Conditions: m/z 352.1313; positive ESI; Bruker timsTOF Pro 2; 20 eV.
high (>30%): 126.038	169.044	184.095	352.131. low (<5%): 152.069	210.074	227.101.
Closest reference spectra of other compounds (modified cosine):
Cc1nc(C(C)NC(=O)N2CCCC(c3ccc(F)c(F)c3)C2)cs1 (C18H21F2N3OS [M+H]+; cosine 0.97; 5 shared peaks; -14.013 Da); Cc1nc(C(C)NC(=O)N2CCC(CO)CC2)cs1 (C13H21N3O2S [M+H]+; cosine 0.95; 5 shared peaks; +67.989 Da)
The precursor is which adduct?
[M+H]+
Molecular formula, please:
C14H20F3N3O2S
Composition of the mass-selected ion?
C14H21F3N3O2S+
Formula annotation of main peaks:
184.095 C7H13F3NO+
Any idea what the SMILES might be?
COC1(C(F)(F)F)CCN(C(=O)NC(C)c2csc(C)n2)CC1
